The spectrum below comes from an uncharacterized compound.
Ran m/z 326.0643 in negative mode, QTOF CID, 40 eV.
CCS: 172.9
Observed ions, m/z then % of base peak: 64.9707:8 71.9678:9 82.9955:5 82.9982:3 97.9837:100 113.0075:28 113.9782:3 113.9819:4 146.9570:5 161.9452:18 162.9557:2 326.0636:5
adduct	[M-H]-
formula	C13H17N3O3S2
groups	methoxy; sulfonamide; thiophene; imidazole
smiles	C1C(CNS(=O)(=O)c2sccc2OC)CCc2nccn21
